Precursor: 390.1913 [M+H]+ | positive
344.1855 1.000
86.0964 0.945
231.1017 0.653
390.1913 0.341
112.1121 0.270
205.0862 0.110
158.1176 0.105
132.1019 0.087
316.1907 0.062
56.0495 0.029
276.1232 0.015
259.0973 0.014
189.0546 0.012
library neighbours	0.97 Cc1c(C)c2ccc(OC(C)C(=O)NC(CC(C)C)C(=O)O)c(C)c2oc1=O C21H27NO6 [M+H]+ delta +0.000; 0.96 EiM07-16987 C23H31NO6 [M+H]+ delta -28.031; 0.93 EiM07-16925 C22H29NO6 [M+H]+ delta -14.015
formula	C21H27NO6
fragments	344.1855 C20H26NO4+, 231.1017 C14H15O3+, 205.0862 C12H13O3+, 112.1121 C7H14N+, 86.0964 C5H12N+
neutral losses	CH2O2 (formic acid (or H2O + CO)) to 344.1855
smiles	CCCc1cc(=O)oc2cc(OC(C)C(=O)NC(CC(C)C)C(=O)O)ccc12
name	(2S)-4-methyl-2-(2-((2-oxo-4-propyl-2H-chromen-7-yl)oxy)propanamido)pentanoic acid
instrument	Orbitrap ID-X
collision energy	NCE 20
